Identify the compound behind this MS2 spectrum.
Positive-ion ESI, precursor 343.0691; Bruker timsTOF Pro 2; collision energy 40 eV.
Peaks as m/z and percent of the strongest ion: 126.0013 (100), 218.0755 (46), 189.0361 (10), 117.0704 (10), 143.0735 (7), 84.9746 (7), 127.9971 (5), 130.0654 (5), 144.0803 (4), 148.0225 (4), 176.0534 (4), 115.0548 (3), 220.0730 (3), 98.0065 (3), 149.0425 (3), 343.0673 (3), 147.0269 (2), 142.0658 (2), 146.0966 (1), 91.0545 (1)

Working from [M+H]+: M = 343.0691 - 1.0073 = 342.0618 Da.
Of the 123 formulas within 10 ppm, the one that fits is C16H14N4OS2 (+2.7 ppm, RDBE 12).
Consistent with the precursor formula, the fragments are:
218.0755 C11H12N3S+, loss of C5H3NOS
126.0013 C5H4NOS+, loss of C11H11N3S
117.0704 C9H9+, loss of C7H6N4OS2
115.0548 C9H7+, loss of C7H8N4OS2
98.0065 C4H4NS+, loss of C12H11N3OS
Interpreted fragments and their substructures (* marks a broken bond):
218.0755 *Nc1nnc(C2(c3ccccc3)CC2)s1
126.0013 *C(=O)c1csnc1C
117.0704 *C1(c2ccccc2)CC1
115.0548 *C1(c2ccccc2)CC1
Hence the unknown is Cc1nscc1C(=O)Nc1nnc(C2(c3ccccc3)CC2)s1, corresponding to C16H14N4OS2.
